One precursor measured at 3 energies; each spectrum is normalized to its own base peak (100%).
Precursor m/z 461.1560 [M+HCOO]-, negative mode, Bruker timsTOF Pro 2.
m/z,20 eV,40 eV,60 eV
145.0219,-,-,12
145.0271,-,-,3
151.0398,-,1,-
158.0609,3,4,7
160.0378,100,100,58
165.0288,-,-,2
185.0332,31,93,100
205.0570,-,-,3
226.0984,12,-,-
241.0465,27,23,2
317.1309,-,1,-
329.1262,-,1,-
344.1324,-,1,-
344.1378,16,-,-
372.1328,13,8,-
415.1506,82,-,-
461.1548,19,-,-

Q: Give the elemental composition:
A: C20H19F3N6O
Q: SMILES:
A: NC(=O)C1(c2ccccc2)CCN(Cc2nnnn2-c2ccc(C(F)(F)F)cc2)C1
